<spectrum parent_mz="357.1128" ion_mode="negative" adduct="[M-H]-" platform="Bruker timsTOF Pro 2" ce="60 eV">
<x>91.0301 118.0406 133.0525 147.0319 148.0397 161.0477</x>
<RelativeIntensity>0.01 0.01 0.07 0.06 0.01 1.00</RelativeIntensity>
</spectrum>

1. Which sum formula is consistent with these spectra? C18H19ClN4O2
2. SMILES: Cc1noc2ncnc(NCC3(c4cccc(Cl)c4)CCOCC3)c12
